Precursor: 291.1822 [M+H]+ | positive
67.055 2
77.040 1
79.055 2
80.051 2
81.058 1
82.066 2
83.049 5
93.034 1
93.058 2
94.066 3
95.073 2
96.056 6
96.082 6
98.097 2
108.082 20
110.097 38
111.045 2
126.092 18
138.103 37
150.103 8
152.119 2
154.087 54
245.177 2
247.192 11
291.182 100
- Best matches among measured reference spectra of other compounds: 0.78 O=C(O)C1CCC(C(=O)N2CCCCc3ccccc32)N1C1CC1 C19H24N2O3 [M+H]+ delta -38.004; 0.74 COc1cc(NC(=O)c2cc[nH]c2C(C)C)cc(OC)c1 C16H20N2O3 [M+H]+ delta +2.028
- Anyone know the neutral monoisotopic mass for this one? 290.1743
- What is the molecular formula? C15H22N4O2
- Fragment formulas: 247.192 C14H23N4+, 154.087 C8H12NO2+, 150.103 C8H12N3+, 138.103 C7H12N3+, 126.092 C7H12NO+, 110.097 C7H12N+, 108.082 C7H10N+, 96.082 C6H10N+
- IHD? 7
- Key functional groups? carboxylic acid, tertiary amine, piperidine
- Any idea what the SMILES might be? O=C(O)C12CC1CCCN2Cc1nnc2n1CCCCC2
- Instrument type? Bruker timsTOF Pro 2
- Collision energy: stepped 20/40/60 eV
- Collision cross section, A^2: 166.6
